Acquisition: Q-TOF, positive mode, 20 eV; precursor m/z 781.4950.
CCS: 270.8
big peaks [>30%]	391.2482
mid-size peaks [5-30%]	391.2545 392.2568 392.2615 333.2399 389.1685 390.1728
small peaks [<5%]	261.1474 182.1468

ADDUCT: [2M+H]+
NEUTRAL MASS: 390.2420
FORMULA: C24H30N4O
